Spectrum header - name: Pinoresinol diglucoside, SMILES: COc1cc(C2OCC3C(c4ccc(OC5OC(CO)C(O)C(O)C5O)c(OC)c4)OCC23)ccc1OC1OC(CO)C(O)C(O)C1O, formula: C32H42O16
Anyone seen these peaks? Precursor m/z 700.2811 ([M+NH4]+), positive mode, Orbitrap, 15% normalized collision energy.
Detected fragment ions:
strong (>30%): 175.0754 205.0860 235.0966
medium (5-30%): 137.0596 187.0753 341.1383
weak (<5%): 180.0865 189.0910
